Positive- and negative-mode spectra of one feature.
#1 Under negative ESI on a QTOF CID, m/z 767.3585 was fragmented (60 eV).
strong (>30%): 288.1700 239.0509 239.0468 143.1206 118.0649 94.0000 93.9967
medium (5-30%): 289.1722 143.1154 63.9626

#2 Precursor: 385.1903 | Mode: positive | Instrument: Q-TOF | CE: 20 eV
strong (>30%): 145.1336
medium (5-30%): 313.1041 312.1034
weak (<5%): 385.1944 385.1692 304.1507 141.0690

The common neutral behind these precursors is 384.1829 from 767.3585 as [2M-H]-, 384.1830 from 385.1903 as [M+H]+.
FORMULA: C17H28N4O4S
FRAGMENTS: from the [M+H]+ precursor, 312.1034 C13H18N3O4S+, 145.1336 C7H17N2O+
SMILES: CNS(=O)(=O)Cc1ccc(CNC(=O)N(C)CC(=O)NC(C)(C)C)cc1
